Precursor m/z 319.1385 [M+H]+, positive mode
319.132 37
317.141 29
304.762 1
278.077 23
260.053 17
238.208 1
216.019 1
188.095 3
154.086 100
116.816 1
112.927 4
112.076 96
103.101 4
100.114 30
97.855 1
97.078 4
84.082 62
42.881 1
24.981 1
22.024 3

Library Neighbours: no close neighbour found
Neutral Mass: 318.1304
Formula: C13H17F3N4O2
Fragments: 112.076 C6H10NO+; 100.114 C6H14N+; 84.082 C5H10N+
Smiles: CC(=O)N1CCCC(C(=O)Nc2cc(C(F)(F)F)n(C)n2)C1
Name: 1-acetyl-N-[1-methyl-5-(trifluoromethyl)-1H-pyrazol-3-yl]piperidine-3-carboxamide
Instrument: Bruker timsTOF Pro 2
Collision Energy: 20/40/60 eV combined
Ccs: 164.2
